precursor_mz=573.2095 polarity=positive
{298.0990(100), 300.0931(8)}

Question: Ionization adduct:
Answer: [2M+Na]+
Question: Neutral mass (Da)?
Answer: 275.1092
Question: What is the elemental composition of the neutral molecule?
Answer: C14H17N3OS
Question: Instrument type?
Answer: Bruker timsTOF Pro 2
Question: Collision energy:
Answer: 20 eV
Question: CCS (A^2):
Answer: 244.6
